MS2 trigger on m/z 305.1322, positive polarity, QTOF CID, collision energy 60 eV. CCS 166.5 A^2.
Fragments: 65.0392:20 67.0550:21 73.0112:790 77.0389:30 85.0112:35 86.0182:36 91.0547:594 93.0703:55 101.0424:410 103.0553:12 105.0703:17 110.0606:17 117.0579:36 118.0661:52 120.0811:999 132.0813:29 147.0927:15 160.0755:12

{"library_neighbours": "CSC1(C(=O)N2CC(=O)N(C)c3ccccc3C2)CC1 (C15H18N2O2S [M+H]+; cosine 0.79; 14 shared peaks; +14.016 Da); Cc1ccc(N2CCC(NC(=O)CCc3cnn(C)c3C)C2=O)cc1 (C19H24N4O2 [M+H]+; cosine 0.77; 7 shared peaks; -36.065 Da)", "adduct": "[M+H]+", "formula": "C16H20N2O2S", "fragments": "120.0811 C8H10N+; 118.0661 C8H8N+; 117.0579 C8H7N+; 101.0424 C5H9S+; 93.0703 C7H9+; 91.0547 C7H7+; 86.0182 C4H6S+; 73.0112 C3H5S+", "smiles": "CSC1(C(=O)N2CC(=O)N(C)c3ccccc3C2)CCC1"}
